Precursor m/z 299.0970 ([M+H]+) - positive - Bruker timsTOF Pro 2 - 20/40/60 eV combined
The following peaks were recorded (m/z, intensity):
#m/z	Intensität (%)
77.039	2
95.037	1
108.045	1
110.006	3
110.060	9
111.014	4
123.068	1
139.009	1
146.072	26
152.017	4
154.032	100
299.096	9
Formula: C15H14N4OS
Smiles: COc1ccnc(CSc2nncn2-c2ccccc2)c1
Name: 4-methoxy-2-{[(4-phenyl-4H-1,2,4-triazol-3-yl)sulfanyl]methyl}pyridine
